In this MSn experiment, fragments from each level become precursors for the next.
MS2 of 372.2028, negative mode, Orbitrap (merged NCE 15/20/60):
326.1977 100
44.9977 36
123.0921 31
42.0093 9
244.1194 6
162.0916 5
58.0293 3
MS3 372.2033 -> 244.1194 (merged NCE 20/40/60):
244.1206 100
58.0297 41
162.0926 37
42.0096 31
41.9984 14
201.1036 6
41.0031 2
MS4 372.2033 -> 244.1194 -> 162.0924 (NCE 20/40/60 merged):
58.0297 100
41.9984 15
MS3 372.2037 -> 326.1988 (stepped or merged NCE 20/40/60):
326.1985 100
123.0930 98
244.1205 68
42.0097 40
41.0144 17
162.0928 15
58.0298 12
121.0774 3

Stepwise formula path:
C19H26N5O3- -(C7H12O2)-> C12H14N5O- -(C2H2N4)-> C10H12NO-
C19H26N5O3- -(CH2O2)-> C18H24N5O-
Adduct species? [M+HCOO]-
Which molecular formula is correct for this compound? C18H25N5O
Inferred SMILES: O=C(CCCc1ccccc1)NCc1nnnn1C1CCCCC1
